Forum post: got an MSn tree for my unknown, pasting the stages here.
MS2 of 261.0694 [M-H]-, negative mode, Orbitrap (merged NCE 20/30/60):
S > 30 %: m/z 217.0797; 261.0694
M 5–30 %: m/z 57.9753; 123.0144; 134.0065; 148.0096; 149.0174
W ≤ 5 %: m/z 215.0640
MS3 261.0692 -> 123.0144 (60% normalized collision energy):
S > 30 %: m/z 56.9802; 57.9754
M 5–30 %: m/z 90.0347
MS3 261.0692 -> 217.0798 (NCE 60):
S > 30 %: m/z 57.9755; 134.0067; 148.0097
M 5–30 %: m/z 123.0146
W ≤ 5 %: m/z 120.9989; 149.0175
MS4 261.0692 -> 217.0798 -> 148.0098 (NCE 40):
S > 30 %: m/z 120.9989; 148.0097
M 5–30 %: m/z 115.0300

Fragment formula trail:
C13H13N2O2S- -(CO2)-> C12H13N2S- -(C5H9)-> C7H4N2S-
- what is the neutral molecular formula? C13H14N2O2S
- Proposed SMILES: C1CC(C(=O)O)CCN1c1nc2ccccc2s1
- Give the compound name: 1-(1,3-benzothiazol-2-yl)piperidine-4-carboxylic acid
